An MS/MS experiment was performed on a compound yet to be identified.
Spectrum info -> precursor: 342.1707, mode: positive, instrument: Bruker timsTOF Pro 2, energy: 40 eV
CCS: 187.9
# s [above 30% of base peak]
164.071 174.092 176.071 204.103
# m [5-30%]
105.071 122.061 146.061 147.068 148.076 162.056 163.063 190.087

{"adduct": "[M+H]+", "neutral_mass": "341.1627", "fragments": "204.103 C12H14NO2+; 176.071 C10H10NO2+; 174.092 C11H12NO+; 164.071 C9H10NO2+; 163.063 C9H9NO2+; 148.076 C9H10NO+; 146.061 C9H8NO+; 122.061 C7H8NO+", "formula": "C20H23NO4", "rdbe": "10", "smiles": "CCc1ccc(OCC(O)COc2ccc3c(c2)CCC(=O)N3)cc1"}
